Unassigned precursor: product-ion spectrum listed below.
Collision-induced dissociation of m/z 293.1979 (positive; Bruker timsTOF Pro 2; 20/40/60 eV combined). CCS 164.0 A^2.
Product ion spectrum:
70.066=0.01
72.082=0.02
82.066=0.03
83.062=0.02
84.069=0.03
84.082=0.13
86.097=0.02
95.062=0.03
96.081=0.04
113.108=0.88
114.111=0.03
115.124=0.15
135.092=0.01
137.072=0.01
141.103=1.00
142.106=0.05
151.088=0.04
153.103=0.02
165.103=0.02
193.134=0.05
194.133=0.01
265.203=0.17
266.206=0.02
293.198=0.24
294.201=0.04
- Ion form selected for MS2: [M+H]+
- what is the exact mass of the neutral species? 292.1899
- Best-matching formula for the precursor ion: C15H25N4O2+
- Exercise: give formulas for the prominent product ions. 265.203 C14H25N4O+; 141.103 C7H13N2O+; 113.108 C6H13N2+
- Ion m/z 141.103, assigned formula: C7H13N2O+
- What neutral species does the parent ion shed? CO (carbon monoxide) to 265.203
- What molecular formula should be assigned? C15H24N4O2
- Total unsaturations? 6
- Notes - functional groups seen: lactam; tertiary amine; piperazine; pyrazole
- Structure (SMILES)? C1CC(CN2CCNC(=O)C2CC)C(c2ccnn2C)O1
- Best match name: 3-ethyl-4-{[(2R,3S)-2-(1-methyl-1H-pyrazol-5-yl)oxolan-3-yl]methyl}piperazin-2-one
